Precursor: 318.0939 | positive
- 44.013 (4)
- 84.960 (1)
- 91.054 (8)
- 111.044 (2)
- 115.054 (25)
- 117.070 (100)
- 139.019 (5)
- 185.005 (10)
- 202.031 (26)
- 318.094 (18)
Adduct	[M+H]+
Neutral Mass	317.0863
Formula	C17H13F2NO3
Fragments	202.031 C8H6F2NO3+; 185.005 C8H3F2O3+; 139.019 C7H4FO2+; 117.070 C9H9+; 115.054 C9H7+; 91.054 C7H7+; 44.013 CH2NO+
Diagnostic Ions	91.054 = benzyl/tropylium
Rdbe	11
Smiles	O=C(NC1Cc2ccccc2C1)c1ccc2c(c1)OC(F)(F)O2
Instrument	Orbitrap ID-X
Collision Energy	NCE 20/30/60 merged
